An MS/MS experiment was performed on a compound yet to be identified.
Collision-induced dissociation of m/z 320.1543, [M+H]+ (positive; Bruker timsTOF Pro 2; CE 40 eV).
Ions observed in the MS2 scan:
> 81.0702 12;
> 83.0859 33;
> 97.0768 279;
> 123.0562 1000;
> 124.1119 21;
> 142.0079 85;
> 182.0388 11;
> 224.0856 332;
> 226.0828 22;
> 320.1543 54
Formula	C15H21N5OS
Smiles	c1(C)cc(C(=O)Nc2nnc(CC3CCCCC3)s2)n(C)n1
